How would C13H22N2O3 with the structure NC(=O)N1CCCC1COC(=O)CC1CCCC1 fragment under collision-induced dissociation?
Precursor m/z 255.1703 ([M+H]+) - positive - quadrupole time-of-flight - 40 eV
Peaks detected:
faint [≤ 5 %]: 67.0546 [C5H7+] / 82.0648 [C5H8N+]
moderate [5–30 %]: 85.0655 [C5H9O+] / 128.0708 [C6H10NO2+]
intense [> 30 %]: 83.0854 [C6H11+] / 84.0808 [C5H10N+] / 102.0917 [C5H12NO+] / 127.0867 [C6H11N2O+] / 145.0978 [C6H13N2O2+]
CCS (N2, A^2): 161.5
